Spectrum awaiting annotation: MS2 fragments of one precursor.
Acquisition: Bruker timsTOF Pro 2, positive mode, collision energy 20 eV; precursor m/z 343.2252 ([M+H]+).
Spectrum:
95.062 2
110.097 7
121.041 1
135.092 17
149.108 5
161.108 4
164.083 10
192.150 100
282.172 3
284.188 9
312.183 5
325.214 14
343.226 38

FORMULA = C18H26N6O
SMILES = Cc1cnc(C(=O)N(C)CC2CCCN(C)C2c2cnn(C)c2)cn1
